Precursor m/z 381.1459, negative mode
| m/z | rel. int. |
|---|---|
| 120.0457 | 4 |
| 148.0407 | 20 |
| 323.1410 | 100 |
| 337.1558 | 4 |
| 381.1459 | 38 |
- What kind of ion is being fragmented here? [M-H]-
- Which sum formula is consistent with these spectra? C21H22N2O5
- Which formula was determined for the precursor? C21H21N2O5-
- Losses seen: CO2 (carbon dioxide) to 337.1558
- SMILES: Cc1ccc(N2CCCC2=O)c(C(=O)NCc2cccc(OCC(=O)O)c2)c1
- Instrument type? Bruker timsTOF Pro 2
- Energy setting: 20/40/60 eV combined
- Collision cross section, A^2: 192.4
